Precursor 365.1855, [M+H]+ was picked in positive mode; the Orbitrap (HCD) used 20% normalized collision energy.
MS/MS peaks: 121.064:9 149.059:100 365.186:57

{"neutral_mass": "364.1787", "formula": "C22H24N2O3", "fragments": "149.059 C9H9O2+, 121.064 C8H9O+", "rdbe": "12", "groups": "amide, benzene ring", "smiles": "CCOc1ccccc1C(=O)Nc1ccc2c(c1)CCCN2C(=O)C1CC1"}
